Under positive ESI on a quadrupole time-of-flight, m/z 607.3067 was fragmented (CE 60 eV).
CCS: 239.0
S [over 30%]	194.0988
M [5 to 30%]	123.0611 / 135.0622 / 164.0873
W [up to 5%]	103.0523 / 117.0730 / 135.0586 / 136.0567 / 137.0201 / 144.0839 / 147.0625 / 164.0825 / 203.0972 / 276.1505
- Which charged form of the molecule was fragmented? [2M+H]+
- Neutral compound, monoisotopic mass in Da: 303.1495
- Provide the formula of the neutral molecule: C15H18FN5O
- Write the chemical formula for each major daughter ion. 164.0873 C10H11FN+
- Enter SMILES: Fc1ccc(C2CN(Cc3nnnn3C3CC3)CCO2)cc1
